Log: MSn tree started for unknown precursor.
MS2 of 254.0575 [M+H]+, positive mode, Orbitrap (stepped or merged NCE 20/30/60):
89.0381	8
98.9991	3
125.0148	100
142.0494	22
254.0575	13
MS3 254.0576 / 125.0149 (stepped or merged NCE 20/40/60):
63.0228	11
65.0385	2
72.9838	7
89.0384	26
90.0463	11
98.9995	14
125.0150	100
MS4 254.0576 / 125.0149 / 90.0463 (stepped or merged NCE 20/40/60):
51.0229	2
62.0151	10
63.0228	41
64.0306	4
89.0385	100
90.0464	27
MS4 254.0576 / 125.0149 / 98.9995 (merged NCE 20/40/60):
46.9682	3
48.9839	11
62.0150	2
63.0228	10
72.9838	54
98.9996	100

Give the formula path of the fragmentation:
C12H13ClNO3+, minus C5H7NO3 gives C7H6Cl+, minus Cl gives C7H6+
C12H13ClNO3+, minus C5H7NO3 gives C7H6Cl+, minus C2H2 gives C5H4Cl+
FORMULA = C12H12ClNO3
SMILES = O=C(O)C1CC(=O)N(Cc2ccc(Cl)cc2)C1
